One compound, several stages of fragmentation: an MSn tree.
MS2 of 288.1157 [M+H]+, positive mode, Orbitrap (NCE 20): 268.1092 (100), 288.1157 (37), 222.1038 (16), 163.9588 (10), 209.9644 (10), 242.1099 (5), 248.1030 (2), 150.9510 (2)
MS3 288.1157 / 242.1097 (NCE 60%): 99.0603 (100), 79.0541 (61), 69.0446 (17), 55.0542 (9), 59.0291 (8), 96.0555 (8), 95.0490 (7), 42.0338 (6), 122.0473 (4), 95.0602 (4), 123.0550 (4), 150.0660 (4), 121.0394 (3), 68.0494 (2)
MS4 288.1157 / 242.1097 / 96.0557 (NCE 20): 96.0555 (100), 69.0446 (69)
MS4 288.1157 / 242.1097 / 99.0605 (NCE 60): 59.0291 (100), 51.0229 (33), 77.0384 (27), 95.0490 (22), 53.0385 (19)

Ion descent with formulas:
C12H16F2N3O3+, minus CH2O2 gives C11H14F2N3O+, minus C7H8F2O gives C4H6N3+
C12H16F2N3O3+, minus CH2O2 gives C11H14F2N3O+, minus C5H6FN3O gives C6H8F+
Question: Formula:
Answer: C12H15F2N3O3
Question: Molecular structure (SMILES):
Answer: O=C(O)Cn1cc(NC(=O)C2CCC(F)(F)CC2)cn1
